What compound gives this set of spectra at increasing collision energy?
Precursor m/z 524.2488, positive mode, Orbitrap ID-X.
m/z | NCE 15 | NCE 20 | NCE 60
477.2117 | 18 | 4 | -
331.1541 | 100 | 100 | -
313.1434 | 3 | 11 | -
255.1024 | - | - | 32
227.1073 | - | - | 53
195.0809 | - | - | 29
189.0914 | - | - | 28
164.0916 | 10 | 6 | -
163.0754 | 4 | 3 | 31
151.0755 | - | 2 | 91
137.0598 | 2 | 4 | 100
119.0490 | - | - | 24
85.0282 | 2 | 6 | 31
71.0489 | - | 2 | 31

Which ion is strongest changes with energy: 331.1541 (C19H23O5+) at the low end, 137.0598 (C8H9O2+) at the high end.
1. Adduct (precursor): [M+NH4]+
2. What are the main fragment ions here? 477.2117 C25H33O9+; 331.1541 C19H23O5+; 313.1434 C19H21O4+; 255.1024 C16H15O3+; 189.0914 C12H13O2+; 163.0754 C10H11O2+; 151.0755 C9H11O2+; 137.0598 C8H9O2+
3. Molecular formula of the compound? C26H34O10
4. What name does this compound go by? Icariside E4
5. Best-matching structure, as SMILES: COc1cc(C2Oc3c(OC)cc(CCCO)cc3C2CO)ccc1OC1OC(C)C(O)C(O)C1O
